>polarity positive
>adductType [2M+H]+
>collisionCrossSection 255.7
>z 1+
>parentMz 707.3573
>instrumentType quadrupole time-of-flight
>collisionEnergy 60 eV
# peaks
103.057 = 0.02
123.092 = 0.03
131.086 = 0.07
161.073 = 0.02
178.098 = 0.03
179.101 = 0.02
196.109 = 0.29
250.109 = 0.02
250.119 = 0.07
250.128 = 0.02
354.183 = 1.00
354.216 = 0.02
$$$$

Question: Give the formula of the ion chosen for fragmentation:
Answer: C40H47N6O6+
Question: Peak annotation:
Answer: 354.183 C20H24N3O3+; 196.109 C9H14N3O2+; 131.086 C10H11+
Question: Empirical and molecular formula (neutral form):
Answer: C20H23N3O3
Question: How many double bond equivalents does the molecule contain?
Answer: 11
Question: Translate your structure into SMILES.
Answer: Cn1cncc1C1CN(C(=O)C2CC(c3ccccc3)C2)CC1C(=O)O
